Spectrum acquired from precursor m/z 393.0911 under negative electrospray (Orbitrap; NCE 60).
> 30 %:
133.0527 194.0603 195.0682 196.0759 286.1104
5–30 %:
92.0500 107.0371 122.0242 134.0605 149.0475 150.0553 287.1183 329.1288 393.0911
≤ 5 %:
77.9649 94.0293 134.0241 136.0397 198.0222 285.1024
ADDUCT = [M-H]-
NEUTRAL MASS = 394.0987
PRECURSOR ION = C21H17N2O4S-
FRAGMENTS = 196.0759 C13H10NO-; 194.0603 C13H8NO-; 134.0605 C8H8NO-; 133.0527 C8H7NO-; 92.0500 C6H6N-
FORMULA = C21H18N2O4S
RDBE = 14
GROUPS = amide; ketone; aniline nitrogen; sulfonamide; benzene ring
SMILES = CC(=O)Nc1ccc(S(=O)(=O)Nc2ccc(C(=O)c3ccccc3)cc2)cc1
